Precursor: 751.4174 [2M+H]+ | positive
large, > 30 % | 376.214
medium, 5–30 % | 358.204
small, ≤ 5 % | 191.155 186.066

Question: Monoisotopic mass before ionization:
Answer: 375.2059
Question: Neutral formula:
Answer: C22H25N5O
Question: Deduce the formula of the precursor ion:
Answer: C44H51N10O2+
Question: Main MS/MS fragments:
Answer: 376.214 C22H26N5O+, 358.204 C22H24N5+, 191.155 C12H19N2+
Question: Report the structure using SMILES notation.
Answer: C1CN(Cc2ccccc2)C(C)CN1C(=O)c1cc(C)ccc1-n1cnnc1
Question: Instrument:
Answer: Bruker timsTOF Pro 2
Question: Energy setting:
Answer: 40 eV
Question: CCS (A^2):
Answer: 275.5
